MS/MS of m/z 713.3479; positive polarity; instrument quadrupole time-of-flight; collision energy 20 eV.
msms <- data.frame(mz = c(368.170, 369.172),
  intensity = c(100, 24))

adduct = [2M+Na]+
formula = C17H23N5O3
precursor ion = C34H46N10NaO6+
fragments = 368.170 C17H23N5NaO3+
groups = amide; pyridine; morpholine
smiles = Cc1n[nH]c(C2CN(C(=O)c3cccnc3OCC(C)C)CCO2)n1
